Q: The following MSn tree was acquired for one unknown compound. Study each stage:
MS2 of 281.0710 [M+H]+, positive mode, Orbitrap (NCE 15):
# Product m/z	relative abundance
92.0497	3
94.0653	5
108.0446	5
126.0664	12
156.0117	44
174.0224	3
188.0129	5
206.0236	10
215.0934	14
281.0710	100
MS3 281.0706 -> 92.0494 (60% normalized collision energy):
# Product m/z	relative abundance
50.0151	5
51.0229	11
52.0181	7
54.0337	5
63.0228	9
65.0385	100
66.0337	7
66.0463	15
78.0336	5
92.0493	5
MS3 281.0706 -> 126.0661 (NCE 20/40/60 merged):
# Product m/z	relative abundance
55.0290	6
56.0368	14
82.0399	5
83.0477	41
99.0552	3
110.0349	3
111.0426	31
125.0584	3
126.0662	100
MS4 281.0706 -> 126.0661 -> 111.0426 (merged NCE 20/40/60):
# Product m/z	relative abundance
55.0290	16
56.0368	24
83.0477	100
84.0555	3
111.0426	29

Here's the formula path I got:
C11H13N4O3S+ -(C5H7N3O3S)-> C6H6N+
C11H13N4O3S+ -(C6H5NO2S)-> C5H8N3O+ -(CH3)-> C4H5N3O+
formula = C11H12N4O3S
class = Benzenoids > Benzene and substituted derivatives > Benzenesulfonamides
name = sulfameter
smiles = S(=O)(=O)(Nc1ncc(OC)cn1)c1ccc(N)cc1
